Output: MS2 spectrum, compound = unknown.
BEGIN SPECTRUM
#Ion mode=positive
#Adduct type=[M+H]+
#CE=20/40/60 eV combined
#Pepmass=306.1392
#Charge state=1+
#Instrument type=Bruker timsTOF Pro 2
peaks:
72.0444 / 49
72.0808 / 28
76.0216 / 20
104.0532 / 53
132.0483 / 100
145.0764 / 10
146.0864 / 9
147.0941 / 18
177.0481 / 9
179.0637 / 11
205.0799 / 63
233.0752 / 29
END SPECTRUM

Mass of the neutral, [M+H]+ basis: 306.1392 - 1.0073 = 305.1319 Da
Mass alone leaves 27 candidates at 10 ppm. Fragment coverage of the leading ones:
C11H20FN5O2S -0.8 ppm, 79%
C14H19N5OS +2.9 ppm, 100%
C11H17F2N5O3 +6.5 ppm, 79%
C16H17F2N3O -6.7 ppm, 82%
C9H19F4N5S +7.2 ppm, 92%
Scoring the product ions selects C14H19N5OS (mass error +2.9 ppm, RDBE 8).
Sub-formulas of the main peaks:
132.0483 C5H10NOS+, loss of C9H10N4
104.0532 C4H10NS+, loss of C10H10N4O
72.0808 C4H10N+, loss of C10H10N4OS
72.0444 C3H6NO+, loss of C11H14N4S
Putative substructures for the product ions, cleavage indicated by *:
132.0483 *SC(C)C(=O)N(C)C
72.0444 *C(=O)N(C)C
ID: Cc1ccc(-n2nnnc2SC(C)C(=O)N(C)C)c(C)c1  FORMULA: C14H19N5OS
